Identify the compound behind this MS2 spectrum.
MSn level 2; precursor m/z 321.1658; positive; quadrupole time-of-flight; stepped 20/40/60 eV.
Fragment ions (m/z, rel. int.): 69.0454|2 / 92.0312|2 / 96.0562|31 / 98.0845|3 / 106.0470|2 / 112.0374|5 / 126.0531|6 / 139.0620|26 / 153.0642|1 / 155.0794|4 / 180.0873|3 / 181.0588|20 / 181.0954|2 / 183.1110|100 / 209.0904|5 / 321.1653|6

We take [M+H]+, so the intact neutral weighs 321.1658 - 1.0073 = 320.1585 Da.
32 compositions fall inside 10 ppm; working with C12H19F3N6O (+4.0 ppm; RDBE 5).
My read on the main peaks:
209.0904 C8H12F3N2O+, loss of C4H8N4
183.1110 C7H14F3N2+, loss of C5H6N4O
181.0588 C6H8F3N2O+, loss of C6H12N4
155.0794 C5H10F3N2+, loss of C7H10N4O
139.0620 C5H7N4O+, loss of C7H13F3N2
126.0531 C4H7F3N+, loss of C8H13N5O
112.0374 C3H5F3N+, loss of C9H15N5O
Likely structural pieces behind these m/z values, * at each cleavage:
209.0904 *C(=O)N1CCCN(CC(F)(F)F)CC1
183.1110 *N1CCCN(CC(F)(F)F)CC1
139.0620 *C(=O)NCc1ncn(C)n1
Spectrum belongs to N-[(1-methyl-1H-1,2,4-triazol-3-yl)methyl]-4-(2,2,2-trifluoroethyl)-1,4-diazepane-1-carboxamide (C12H19F3N6O); structure given as Cn1cnc(CNC(=O)N2CCCN(CC(F)(F)F)CC2)n1.
